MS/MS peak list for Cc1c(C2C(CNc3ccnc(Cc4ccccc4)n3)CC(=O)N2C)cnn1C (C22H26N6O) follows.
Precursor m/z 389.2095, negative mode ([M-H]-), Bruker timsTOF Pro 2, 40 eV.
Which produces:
116.050 [6%] 135.093 [11%] 184.089 [100%] 192.113 [3%] 224.118 [3%] 332.189 [5%] 389.210 [12%]
CCS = 202.2
